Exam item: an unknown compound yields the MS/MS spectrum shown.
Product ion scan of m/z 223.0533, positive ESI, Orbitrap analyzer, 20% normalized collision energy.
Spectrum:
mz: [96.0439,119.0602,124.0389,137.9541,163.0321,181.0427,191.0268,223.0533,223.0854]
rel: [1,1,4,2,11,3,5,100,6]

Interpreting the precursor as [M+H]+ gives M = 223.0533 - 1.0073, i.e. 222.0460 Da.
The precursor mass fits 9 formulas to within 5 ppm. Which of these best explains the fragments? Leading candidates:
C9H12ClFO3 +0.6 ppm, 70%
C10H10N2O2S -1.2 ppm, 92%
C8H12FO4P +1.4 ppm, 59%
C5H11ClN6S +2.6 ppm, 11%
C7H8F2N2O4 +3.6 ppm, 18%
The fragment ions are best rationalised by C10H10N2O2S (delta -1.2 ppm, RDBE 7).
Annotated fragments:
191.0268 C9H7N2OS+, loss of CH4O
163.0321 C8H7N2S+, loss of C2H4O2
The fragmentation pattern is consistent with Cc1cc(C)c2c(N)c(C(=O)O)sc2n1, formula C10H10N2O2S.
